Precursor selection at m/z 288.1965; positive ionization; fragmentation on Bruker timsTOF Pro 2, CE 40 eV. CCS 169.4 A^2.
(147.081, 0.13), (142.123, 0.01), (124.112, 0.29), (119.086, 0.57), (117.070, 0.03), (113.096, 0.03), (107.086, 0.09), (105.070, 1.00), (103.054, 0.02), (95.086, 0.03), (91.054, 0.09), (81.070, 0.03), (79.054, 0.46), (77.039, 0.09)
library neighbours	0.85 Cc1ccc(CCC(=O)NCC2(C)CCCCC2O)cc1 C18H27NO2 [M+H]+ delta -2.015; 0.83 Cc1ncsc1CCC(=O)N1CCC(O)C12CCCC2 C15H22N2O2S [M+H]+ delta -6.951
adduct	[M+H]+
candidate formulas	C11H25N7S (0.0 ppm), C18H25NO2 (+2.4 ppm), C8H23F2N7O2 (+3.8 ppm), C13H25F4NO (+7.0 ppm); 8 CHNOPSFCl formulas within 10 ppm
formula	C18H25NO2
smiles	Cc1ccc(CCC(=O)N2CCC(O)C23CCCC3)cc1
